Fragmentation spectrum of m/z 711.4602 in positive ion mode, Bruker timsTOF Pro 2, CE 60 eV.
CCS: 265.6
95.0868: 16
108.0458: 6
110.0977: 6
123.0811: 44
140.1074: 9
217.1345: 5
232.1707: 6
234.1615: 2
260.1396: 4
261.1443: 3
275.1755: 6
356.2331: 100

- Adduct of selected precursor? [2M+H]+
- Uncharged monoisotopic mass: 355.2260
- Formula: C21H29N3O2
- Molecule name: N-(1-{bicyclo[4.1.0]heptane-1-carbonyl}-octahydrocyclopenta[b]pyrrol-3a-yl)-1-methyl-1H-pyrrole-2-carboxamide
- Any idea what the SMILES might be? Cn1cccc1C(=O)NC12CCCC1N(C(=O)C13CCCCC1C3)CC2
